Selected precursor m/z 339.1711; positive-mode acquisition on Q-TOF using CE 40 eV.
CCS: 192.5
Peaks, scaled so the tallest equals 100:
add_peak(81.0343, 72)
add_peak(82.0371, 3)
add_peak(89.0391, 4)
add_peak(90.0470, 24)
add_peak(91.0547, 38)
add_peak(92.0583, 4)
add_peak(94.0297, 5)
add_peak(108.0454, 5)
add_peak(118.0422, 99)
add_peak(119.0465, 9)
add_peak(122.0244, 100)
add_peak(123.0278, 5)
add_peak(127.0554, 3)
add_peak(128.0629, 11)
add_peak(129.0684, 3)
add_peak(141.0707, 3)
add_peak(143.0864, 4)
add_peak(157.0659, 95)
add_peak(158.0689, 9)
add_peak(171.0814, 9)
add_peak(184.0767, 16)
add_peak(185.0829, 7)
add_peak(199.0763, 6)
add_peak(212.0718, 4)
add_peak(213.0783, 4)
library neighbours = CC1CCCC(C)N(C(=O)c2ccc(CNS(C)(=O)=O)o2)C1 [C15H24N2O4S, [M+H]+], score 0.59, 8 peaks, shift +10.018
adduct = [M+H]+
neutral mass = 338.1630
candidate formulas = C13H22N8OS (+0.3 ppm), C20H22N2O3 (+2.3 ppm), C17H29ClF2S (-2.5 ppm), C19H27ClO3 (-3.1 ppm); 45 CHNOPSFCl formulas within 10 ppm
formula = C20H22N2O3
precursor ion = C20H23N2O3+
diagnostic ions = 91.0547 = benzyl/tropylium
smiles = CN(C)Cc1ccc(C(=O)N(Cc2ccco2)Cc2ccco2)cc1
